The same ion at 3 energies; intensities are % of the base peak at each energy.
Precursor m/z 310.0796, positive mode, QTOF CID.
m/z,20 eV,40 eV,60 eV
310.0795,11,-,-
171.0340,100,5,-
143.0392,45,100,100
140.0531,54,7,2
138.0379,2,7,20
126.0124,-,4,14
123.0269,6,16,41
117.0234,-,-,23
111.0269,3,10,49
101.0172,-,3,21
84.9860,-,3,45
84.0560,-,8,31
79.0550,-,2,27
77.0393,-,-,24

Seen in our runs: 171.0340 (C5H7N4OS+) tops the low-energy scan, 143.0392 (C4H7N4S+) tops the high-energy scan.
PRECURSOR_TYPE:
[M+H]+
What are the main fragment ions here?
171.0340 C5H7N4OS+; 143.0392 C4H7N4S+; 140.0531 C7H10NS+; 138.0379 C7H8NS+; 126.0124 C4H4N3S+; 123.0269 C7H7S+; 117.0234 C2H5N4S+; 111.0269 C6H7S+
Which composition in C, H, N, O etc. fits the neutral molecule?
C12H15N5OS2
Output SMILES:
CC(Sc1nnc(N)[nH]1)C(=O)N1CCc2sccc2C1
